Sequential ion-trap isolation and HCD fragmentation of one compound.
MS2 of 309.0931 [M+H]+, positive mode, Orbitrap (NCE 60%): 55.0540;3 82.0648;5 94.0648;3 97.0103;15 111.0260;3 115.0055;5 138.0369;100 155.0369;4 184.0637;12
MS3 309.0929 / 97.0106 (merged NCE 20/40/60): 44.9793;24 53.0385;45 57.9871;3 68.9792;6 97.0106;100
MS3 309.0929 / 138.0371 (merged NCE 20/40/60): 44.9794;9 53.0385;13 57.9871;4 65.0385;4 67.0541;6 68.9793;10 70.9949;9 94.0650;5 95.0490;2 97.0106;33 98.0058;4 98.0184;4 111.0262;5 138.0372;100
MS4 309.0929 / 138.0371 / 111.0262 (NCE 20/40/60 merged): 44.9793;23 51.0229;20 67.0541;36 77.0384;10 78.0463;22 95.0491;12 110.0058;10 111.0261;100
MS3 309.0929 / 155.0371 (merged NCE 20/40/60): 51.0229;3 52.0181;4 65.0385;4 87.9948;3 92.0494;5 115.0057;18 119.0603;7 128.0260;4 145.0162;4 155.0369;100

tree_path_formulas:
C14H18ClN4S+, minus C7H10ClN3 gives C7H8NS+, minus CHN gives C6H7S+
C14H18ClN4S+, minus C7H10N2S gives C7H8ClN2+
Question: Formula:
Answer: C14H17ClN4S
Question: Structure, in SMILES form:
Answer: Clc1cnn(CC2CN(Cc3nc4c(s3)CCC4)C2)c1
